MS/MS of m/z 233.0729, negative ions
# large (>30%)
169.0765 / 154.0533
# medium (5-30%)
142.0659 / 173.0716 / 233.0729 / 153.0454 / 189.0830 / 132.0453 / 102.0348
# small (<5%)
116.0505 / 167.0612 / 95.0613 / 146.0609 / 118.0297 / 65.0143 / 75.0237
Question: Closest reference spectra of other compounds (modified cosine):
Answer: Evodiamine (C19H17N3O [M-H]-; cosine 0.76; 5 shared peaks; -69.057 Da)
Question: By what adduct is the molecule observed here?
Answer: [M-H]-
Question: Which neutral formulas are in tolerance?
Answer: C12H11FN2O2 (-1.2 ppm), C13H15O2P (-3.4 ppm), C15H10N2O (+3.7 ppm); 7 CHNOPSFCl formulas within 5 ppm
Question: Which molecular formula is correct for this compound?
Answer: C12H11FN2O2
Question: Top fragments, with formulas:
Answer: 189.0830 C11H10FN2-, 173.0716 C10H9N2O-, 169.0765 C11H9N2-, 167.0612 C11H7N2-, 154.0533 C10H6N2-, 153.0454 C10H5N2-, 95.0613 C5H7N2-
Question: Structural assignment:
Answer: Cc1cc(C)n(-c2ccc(C(=O)O)cc2F)n1
Question: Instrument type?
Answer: Orbitrap ID-X, MSn scans merged into one pseudo-MS2
Question: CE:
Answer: merged NCE 20/30/40/60
